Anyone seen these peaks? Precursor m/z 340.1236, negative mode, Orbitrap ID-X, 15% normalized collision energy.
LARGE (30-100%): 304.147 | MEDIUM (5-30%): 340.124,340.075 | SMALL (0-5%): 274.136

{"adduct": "[M+Cl]-", "neutral_mass": "305.1540", "candidate_formulas": "C7H22F2N7O2P (+0.4 ppm), C16H20FN3O2 (+0.8 ppm), C19H19N3O (+4.5 ppm); 12 CHNOPSFCl formulas within 5 ppm", "formula": "C16H20FN3O2", "precursor_ion": "C16H20ClFN3O2-", "fragments": "304.147 C16H19FN3O2-; 274.136 C15H17FN3O-", "smiles": "CC(C)c1cc(C(=O)NC(CO)c2ccc(F)cc2)n(C)n1"}
